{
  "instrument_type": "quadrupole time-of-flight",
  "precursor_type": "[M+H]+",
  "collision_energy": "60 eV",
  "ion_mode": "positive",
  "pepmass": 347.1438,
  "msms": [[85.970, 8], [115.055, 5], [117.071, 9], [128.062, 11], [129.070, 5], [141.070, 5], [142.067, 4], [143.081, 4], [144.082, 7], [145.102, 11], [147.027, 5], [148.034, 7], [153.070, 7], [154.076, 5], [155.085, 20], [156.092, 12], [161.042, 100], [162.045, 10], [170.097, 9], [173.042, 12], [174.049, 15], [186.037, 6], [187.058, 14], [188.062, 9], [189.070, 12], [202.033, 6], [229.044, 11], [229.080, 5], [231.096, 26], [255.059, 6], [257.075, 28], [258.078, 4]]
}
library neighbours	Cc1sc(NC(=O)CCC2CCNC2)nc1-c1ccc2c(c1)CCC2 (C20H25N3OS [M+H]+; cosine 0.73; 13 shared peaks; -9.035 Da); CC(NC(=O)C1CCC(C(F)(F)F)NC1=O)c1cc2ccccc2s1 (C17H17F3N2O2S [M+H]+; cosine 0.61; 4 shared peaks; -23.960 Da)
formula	C18H22N2O3S
fragments	257.075 C14H13N2OS+; 255.059 C14H11N2OS+; 231.096 C13H15N2S+; 229.080 C13H13N2S+; 229.044 C12H9N2OS+; 186.037 C11H8NS+; 117.071 C9H9+; 115.055 C9H7+
name	N-[4-(2,3-dihydro-1H-inden-5-yl)-5-methyl-1,3-thiazol-2-yl]-2,3-dihydroxy-2-methylbutanamide
smiles	Cc1sc(NC(=O)C(C)(O)C(C)O)nc1-c1ccc2c(c1)CCC2
